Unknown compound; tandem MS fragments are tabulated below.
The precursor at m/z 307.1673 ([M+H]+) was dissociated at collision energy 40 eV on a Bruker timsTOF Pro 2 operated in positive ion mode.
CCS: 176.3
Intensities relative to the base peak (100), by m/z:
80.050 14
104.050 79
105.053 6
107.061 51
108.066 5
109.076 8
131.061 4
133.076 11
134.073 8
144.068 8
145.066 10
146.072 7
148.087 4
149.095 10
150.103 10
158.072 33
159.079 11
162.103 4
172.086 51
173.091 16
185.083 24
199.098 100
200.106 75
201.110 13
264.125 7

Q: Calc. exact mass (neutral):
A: 306.1593
Q: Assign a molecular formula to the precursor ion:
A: C17H19N6+
Q: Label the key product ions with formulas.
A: 200.106 C11H12N4+, 199.098 C11H11N4+, 172.086 C10H10N3+, 158.072 C9H8N3+, 107.061 C6H7N2+
Q: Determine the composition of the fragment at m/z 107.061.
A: C6H7N2+
Q: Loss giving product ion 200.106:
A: C6H7N2
Q: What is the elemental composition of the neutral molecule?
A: C17H18N6
Q: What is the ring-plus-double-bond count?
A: 12
Q: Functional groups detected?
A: tertiary amine, benzene ring
Q: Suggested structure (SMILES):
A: Cc1cnc(CN2CCn3c(nnc3-c3ccccc3)C2)cn1
